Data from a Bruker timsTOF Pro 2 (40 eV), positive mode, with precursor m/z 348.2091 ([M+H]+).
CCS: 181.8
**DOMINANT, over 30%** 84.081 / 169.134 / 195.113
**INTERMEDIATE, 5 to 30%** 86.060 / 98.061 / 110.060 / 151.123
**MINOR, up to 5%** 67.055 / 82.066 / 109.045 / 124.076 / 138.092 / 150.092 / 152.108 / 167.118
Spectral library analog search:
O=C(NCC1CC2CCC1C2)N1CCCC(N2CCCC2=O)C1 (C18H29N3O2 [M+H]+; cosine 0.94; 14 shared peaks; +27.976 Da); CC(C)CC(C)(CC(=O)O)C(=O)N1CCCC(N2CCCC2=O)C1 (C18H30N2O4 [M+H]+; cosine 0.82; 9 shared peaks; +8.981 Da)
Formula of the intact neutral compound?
C19H26FN3O2
Top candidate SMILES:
C1CCN(C(=O)NC(C)Cc2ccccc2F)CC1N1CCCC1=O
